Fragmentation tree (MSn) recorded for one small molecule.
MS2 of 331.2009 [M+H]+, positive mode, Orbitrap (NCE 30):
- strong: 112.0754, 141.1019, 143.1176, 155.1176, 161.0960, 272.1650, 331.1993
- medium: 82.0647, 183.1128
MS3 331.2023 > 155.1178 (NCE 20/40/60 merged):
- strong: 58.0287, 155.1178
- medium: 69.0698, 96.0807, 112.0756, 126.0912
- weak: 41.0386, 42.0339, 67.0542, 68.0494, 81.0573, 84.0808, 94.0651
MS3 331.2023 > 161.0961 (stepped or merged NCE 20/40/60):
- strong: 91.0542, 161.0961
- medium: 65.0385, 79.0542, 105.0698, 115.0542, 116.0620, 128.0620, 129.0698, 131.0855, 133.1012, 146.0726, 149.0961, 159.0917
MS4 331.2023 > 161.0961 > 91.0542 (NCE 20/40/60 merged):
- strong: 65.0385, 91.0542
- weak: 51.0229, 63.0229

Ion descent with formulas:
C19H27N2O3+ -(C11H12O2)-> C8H15N2O+
C19H27N2O3+ -(C8H14N2O2)-> C11H13O+ -(C4H6O)-> C7H7+
FORMULA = C19H26N2O3
SMILES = CNC(=O)C1CCN(C(=O)COc2ccc3c(c2)CCCC3)CC1
